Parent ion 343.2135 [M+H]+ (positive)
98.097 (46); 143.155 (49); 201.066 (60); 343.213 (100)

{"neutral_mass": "342.2056", "formula": "C19H26N4O2", "fragments": "201.066 C11H9N2O2+, 143.155 C8H19N2+, 98.097 C6H12N+", "rdbe": "9", "smiles": "CN(C)CC1CCN(C(=O)CCc2nc3ccccc3c(=O)[nH]2)CC1", "instrument": "Bruker timsTOF Pro 2", "collision_energy": "20 eV", "ccs": "178.1"}
